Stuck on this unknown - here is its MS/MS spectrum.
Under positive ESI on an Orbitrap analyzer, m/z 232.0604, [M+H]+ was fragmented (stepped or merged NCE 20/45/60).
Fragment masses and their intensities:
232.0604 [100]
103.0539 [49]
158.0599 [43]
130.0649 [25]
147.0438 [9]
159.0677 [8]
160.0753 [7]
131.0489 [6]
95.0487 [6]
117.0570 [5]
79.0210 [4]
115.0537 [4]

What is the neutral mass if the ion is [M+H]+? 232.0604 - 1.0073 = 231.0531 Da.
A 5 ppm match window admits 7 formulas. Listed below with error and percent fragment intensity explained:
C12H9NO4 -0.1 ppm, 97%
C5H15ClN3O3P -3.6 ppm, 86%
C6H10N5O3P +4.3 ppm, 86%
The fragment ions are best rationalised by C12H9NO4 (delta -0.1 ppm, RDBE 9).
What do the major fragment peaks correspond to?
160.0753 C10H10NO+, loss of C2O3
159.0677 C10H9NO+, loss of C2HO3
158.0599 C10H8NO+, loss of C2H2O3
130.0649 C9H8N+, loss of C3H2O4
103.0539 C8H7+, loss of C4H3NO4
Hence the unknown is O=C(O)c1cc(-c2ccc3c(c2)CCO3)on1, corresponding to C12H9NO4.
